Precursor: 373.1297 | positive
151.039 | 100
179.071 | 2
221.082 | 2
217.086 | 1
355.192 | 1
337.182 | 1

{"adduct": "[M+H]+", "candidate_formulas": "C13H17F5N4O3 (+0.9 ppm), C18H25FO3S2 (-1.3 ppm), C12H22ClF5N2O3 (-4.0 ppm), C20H20O7 (+4.1 ppm); 57 CHNOPSFCl formulas within 5 ppm", "formula": "C20H20O7", "instrument": "Orbitrap ID-X", "collision_energy": "NCE 30%"}
